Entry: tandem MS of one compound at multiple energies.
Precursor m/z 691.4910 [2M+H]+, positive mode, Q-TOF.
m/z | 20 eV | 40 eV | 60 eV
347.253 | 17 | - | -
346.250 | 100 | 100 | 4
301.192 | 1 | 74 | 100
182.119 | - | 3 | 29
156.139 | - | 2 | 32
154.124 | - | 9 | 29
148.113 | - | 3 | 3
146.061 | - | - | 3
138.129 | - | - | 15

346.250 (C20H32N3O2+) dominates at low energy and 301.192 (C18H25N2O2+) at high energy.
Write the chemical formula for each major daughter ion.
346.250 C20H32N3O2+; 301.192 C18H25N2O2+; 182.119 C10H16NO2+; 156.139 C9H18NO+; 154.124 C9H16NO+; 138.129 C9H16N+
Provide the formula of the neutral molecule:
C20H31N3O2
Structure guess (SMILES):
CN(C)Cc1ccc(CNC(=O)N2CCC(C3CCCO3)CC2)cc1
